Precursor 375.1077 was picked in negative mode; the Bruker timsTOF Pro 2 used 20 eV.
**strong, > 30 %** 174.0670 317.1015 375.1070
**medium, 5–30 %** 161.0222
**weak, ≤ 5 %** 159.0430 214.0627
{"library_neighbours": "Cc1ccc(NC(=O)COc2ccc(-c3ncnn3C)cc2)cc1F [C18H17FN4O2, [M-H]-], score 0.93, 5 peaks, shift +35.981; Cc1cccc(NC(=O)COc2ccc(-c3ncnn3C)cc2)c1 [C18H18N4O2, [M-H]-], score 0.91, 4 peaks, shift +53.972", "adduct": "[M-H]-", "neutral_mass": "376.1147", "candidate_formulas": "C18H15F3N4O2 (+0.7 ppm), C10H19F3N6O4S (+2.4 ppm), C11H12F4N10O (+4.8 ppm); 128 CHNOPSFCl formulas within 10 ppm", "formula": "C18H15F3N4O2", "precursor_ion": "C18H14F3N4O2-", "fragments": "317.1015 C16H12F3N4-, 174.0670 C9H8N3O-", "groups": "amide; benzene ring; trifluoromethyl", "smiles": "Cn1ncnc1-c1ccc(OCC(=O)Nc2cccc(C(F)(F)F)c2)cc1"}
